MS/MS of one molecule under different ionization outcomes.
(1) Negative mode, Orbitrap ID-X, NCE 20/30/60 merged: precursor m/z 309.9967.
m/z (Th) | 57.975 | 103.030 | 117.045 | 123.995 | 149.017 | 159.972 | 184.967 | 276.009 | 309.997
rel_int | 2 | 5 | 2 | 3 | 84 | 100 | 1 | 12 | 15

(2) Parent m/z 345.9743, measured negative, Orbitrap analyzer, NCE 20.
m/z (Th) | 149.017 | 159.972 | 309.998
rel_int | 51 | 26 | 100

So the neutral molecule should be 311.0040 from 309.9967 as [M-H]-; 311.0049 from 345.9743 as [M+Cl]-.
FORMULA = C13H11Cl2N3S
FRAGMENTS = from the [M-H]- precursor, 276.009 C13H8Cl2N3-; 159.972 C6H4Cl2N-
SMILES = SC(=NCc1cccnc1)Nc1ccc(Cl)c(Cl)c1
